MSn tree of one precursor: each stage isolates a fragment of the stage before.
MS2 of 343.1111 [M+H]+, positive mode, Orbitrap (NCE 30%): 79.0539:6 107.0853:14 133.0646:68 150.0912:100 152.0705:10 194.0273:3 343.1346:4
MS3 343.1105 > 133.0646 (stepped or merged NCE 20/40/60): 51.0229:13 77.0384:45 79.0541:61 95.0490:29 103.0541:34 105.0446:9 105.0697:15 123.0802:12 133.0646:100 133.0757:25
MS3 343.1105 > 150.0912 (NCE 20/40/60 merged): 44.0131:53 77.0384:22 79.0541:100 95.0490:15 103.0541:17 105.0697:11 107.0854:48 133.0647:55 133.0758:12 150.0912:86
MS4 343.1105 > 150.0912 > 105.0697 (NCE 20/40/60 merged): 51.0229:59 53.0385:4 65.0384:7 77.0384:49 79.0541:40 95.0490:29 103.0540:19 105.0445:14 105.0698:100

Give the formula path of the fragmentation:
C18H19N2O3S+ -(C9H10N2O2S)-> C9H9O+
C18H19N2O3S+ -(C9H7NO2S)-> C9H12NO+ -(CH3NO)-> C8H9+
Formula	C18H18N2O3S
Name	N-(2,3-dihydro-1,4-benzodioxin-6-ylcarbamothioyl)-4-ethylbenzamide
Smiles	CCc1ccc(C(=O)NC(=S)Nc2ccc3c(c2)OCCO3)cc1
